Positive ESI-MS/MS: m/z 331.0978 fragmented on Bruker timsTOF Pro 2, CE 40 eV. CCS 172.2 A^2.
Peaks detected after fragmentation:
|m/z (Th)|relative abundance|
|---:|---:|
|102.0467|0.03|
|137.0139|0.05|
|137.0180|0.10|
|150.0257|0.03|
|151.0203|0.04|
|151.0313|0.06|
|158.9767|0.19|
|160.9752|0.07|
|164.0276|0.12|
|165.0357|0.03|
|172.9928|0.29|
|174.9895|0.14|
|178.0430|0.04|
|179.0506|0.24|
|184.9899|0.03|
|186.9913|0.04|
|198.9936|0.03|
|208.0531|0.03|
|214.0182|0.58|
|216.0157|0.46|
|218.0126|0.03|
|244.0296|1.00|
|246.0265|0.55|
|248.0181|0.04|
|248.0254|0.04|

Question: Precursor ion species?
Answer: [M+H]+
Question: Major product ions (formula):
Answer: 244.0296 C11H12Cl2NO+; 214.0182 C10H10Cl2N+; 172.9928 C8H7Cl2+; 164.0276 C9H7ClN+; 158.9767 C7H5Cl2+
Question: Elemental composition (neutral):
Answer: C15H20Cl2N2O2
Question: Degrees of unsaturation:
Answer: 6
Question: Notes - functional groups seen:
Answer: amide; tertiary amine; benzene ring; morpholine; aryl chloride
Question: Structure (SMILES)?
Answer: CN(C)C(=O)CCN1CCOC(c2ccc(Cl)c(Cl)c2)C1
